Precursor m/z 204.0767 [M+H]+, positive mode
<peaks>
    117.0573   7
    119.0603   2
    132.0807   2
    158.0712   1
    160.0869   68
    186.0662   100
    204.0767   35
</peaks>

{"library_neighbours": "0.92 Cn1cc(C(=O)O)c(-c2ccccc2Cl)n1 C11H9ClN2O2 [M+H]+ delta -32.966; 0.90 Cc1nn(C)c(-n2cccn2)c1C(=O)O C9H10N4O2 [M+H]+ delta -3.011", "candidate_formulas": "C10H9N3O2 (-0.3 ppm), C7H13ClF3N (+2.8 ppm), C5H10ClN7 (+4.0 ppm), C5H12F3N3S (-4.8 ppm)", "formula": "C10H9N3O2", "neutral_losses": "H2O (water) to 186.0662, CO2 (carbon dioxide) to 160.0869", "smiles": "n1ccccc1-n1nc(C(=O)O)cc1C", "instrument": "Orbitrap ID-X", "collision_energy": "NCE 20"}
